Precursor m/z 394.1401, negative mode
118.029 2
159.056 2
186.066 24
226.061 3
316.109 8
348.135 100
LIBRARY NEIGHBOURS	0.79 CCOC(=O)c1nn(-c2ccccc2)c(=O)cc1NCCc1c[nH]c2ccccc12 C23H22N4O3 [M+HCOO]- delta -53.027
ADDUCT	[M+HCOO]-
FORMULA	C20H19N3O3
SMILES	COc1ccccc1CCC(=O)Nc1cnc(-c2cccc(O)c2)nc1
INSTRUMENT	Orbitrap ID-X, MSn scans merged into one pseudo-MS2
COLLISION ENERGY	NCE 15/20/40/60 merged
